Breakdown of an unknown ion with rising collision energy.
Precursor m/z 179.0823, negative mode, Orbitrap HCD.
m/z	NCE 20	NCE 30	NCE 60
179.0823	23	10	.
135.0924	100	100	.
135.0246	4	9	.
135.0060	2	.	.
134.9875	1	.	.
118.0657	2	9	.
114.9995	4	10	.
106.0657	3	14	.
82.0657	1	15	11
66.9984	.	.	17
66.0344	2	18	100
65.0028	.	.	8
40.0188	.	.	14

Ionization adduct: [M-H]-
From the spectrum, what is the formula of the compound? C9H12N2O2
Structure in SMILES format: c12c(nn(C)c1C(=O)O)CCCC2
